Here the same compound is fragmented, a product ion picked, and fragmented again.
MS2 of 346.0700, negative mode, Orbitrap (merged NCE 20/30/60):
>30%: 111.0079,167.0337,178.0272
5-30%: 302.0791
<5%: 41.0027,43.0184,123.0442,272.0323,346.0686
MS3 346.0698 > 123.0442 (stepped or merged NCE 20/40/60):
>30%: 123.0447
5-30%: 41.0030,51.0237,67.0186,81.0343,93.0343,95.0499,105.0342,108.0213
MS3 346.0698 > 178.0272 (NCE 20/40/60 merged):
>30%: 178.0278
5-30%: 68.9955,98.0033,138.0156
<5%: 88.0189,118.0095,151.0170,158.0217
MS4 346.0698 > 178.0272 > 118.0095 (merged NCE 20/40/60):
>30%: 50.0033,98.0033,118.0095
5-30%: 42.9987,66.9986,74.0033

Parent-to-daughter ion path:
C15H12F4NO4- -(C8H5F4NO2)-> C7H7O2-
Q: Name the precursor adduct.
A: [M-H]-
Q: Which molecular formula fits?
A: C15H13F4NO4
Q: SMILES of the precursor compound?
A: O=C(O)C1C2CCC(O2)C1C(=O)Nc1ccc(F)c(C(F)(F)F)c1
